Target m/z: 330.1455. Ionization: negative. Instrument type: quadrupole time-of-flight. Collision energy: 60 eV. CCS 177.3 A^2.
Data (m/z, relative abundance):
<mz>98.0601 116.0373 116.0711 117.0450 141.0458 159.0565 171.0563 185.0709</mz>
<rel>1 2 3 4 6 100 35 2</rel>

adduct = [M-H]-
formula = C17H21N3O4
smiles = CC(CCC(=O)O)NC(=O)CCCc1nc2ccccc2c(=O)[nH]1
